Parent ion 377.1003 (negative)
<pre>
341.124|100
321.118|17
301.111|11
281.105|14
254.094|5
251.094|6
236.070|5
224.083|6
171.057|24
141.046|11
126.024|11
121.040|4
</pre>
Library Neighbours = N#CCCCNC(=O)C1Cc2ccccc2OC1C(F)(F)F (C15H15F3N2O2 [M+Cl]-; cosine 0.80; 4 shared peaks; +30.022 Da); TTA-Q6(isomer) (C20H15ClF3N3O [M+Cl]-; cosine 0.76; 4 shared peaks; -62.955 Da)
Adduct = [M+Cl]-
Formula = C15H17F3N4O2
Fragments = 341.124 C15H16F3N4O2-, 321.118 C15H15F2N4O2-, 171.057 C10H7N2O-
Smiles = O=C(NCc1nc2ccccc2[nH]1)C1COCCN1CC(F)(F)F
Instrument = Bruker timsTOF Pro 2
Collision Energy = 20/40/60 eV combined
Ccs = 183.4
